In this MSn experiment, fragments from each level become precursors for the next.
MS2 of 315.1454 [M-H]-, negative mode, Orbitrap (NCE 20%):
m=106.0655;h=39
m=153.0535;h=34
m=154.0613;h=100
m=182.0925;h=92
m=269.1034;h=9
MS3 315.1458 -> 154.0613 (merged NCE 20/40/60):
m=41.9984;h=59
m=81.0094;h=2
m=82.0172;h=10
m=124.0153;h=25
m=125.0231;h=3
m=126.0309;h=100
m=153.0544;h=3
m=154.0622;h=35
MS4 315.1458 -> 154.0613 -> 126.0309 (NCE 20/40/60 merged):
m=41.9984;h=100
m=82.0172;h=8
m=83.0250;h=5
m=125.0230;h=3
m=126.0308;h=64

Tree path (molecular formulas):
C16H19N4O3- -(C10H11NO)-> C6H8N3O2- -(C2H4)-> C4H4N3O2-
{"formula": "C16H20N4O3", "smiles": "CCOc1ncc(NC(=O)Nc2ccccc2C)c(OCC)n1"}
